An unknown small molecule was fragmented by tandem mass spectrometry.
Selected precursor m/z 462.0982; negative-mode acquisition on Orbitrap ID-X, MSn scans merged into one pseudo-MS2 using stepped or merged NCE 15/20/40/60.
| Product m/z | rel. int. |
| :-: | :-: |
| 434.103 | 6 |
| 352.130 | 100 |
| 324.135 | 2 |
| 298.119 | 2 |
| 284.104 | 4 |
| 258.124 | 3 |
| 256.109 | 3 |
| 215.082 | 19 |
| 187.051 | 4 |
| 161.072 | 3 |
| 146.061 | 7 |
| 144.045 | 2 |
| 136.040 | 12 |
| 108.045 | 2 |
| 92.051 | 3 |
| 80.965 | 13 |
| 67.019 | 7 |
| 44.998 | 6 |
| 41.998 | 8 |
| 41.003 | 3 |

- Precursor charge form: [M+HCOO]-
- Predicted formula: C19H19N3O6S
- List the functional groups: amide, lactam, sulfonamide, benzene ring, piperazine, furan
- Compound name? 2-(3-{[4-(2-furoyl)-1-piperazinyl]carbonyl}phenyl)-3-isothiazolidinone 1,1-dioxide
- Annotation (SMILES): O=C(c1cccc(N2C(=O)CCS2(=O)=O)c1)N1CCN(C(=O)c2ccco2)CC1
